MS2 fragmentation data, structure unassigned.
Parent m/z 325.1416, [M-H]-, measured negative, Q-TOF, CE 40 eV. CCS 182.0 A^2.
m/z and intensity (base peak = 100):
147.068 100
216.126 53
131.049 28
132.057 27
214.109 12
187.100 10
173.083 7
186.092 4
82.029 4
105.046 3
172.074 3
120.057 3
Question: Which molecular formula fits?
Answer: C16H18N6O2
Question: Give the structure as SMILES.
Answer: Cc1cn2nc(NC3CCN(C(=O)c4ncoc4C)C3)ccc2n1
